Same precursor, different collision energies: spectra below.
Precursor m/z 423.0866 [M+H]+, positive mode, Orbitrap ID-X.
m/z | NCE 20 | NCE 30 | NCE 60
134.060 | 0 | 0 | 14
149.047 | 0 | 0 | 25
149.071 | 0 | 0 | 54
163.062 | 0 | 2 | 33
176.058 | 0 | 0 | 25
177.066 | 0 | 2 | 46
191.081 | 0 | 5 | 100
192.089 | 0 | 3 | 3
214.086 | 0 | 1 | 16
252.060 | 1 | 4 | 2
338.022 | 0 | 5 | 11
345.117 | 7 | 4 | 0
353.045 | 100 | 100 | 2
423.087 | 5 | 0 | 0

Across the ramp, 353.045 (C16H15Cl2N2O3+) is the base peak at the low end and 191.081 (C10H11N2O2+) at the high end.
Exercise: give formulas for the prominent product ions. 353.045 C16H15Cl2N2O3+; 214.086 C13H12NO2+; 191.081 C10H11N2O2+; 177.066 C9H9N2O2+; 176.058 C9H8N2O2+; 149.071 C8H9N2O+; 134.060 C8H8NO+
Which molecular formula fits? C20H20Cl2N2O4
What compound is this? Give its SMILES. c12cc(NC(=O)COc3ccc(Cl)cc3Cl)ccc1N(C)C(=O)C(C)(C)CO2
